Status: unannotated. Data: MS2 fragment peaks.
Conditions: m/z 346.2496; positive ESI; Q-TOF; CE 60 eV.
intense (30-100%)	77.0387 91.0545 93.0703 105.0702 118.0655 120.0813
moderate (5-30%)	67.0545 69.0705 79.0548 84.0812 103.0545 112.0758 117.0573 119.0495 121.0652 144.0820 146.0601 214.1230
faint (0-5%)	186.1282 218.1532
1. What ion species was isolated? [M+H]+
2. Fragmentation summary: 146.0601 C9H8NO+, 120.0813 C8H10N+, 118.0655 C8H8N+, 105.0702 C8H9+, 93.0703 C7H9+, 91.0545 C7H7+, 77.0387 C6H5+, 67.0545 C5H7+
3. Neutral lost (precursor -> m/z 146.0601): C11H24N2O
4. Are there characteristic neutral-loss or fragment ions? 91.0545 = benzyl/tropylium; 77.0387 = phenyl
5. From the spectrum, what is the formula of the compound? C20H31N3O2
6. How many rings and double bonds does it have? 7
7. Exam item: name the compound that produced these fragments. 3-amino-N-({2-[(2,6-dimethylmorpholin-4-yl)methyl]phenyl}methyl)cyclopentane-1-carboxamide
8. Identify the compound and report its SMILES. N1(Cc2ccccc2CNC(=O)C2CCC(N)C2)CC(C)OC(C)C1
